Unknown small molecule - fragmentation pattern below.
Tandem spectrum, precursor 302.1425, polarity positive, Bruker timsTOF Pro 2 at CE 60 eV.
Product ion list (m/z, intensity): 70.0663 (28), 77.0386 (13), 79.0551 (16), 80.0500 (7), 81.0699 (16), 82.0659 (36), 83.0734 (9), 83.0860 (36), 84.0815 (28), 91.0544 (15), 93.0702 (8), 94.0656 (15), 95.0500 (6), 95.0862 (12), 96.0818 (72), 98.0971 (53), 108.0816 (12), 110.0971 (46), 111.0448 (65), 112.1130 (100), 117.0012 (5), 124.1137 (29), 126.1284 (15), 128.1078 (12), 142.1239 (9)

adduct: [M+H]+
formula: C14H23NO4S
smiles: Cc1cc(S(=O)(=O)N2CCCC(CCO)CC2)c(C)o1
name: 2-{1-[(2,5-dimethylfuran-3-yl)sulfonyl]azepan-4-yl}ethan-1-ol
